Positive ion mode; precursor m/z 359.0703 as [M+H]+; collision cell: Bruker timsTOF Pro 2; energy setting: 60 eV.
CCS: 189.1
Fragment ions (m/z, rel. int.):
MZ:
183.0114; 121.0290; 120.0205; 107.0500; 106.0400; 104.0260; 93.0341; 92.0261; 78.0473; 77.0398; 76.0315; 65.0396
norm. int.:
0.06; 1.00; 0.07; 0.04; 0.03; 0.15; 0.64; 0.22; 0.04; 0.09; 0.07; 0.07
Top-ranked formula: C17H14N2O5S. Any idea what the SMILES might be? CS(=O)(=O)c1ccc(-c2nc(-c3ccc4c(c3)OCCO4)no2)cc1.
